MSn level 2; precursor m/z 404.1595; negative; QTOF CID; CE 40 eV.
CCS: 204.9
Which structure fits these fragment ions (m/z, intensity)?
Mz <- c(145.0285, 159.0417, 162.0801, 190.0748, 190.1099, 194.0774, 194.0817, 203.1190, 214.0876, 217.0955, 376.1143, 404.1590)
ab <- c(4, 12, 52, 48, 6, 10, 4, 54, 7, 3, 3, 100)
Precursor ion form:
[M-H]-
Composition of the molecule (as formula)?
C21H22F3N3O2
Please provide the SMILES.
O=C(c1cc(C(=O)N(Cc2ccc(C(F)(F)F)cc2)C2CC2)c[nH]1)N1CCCC1
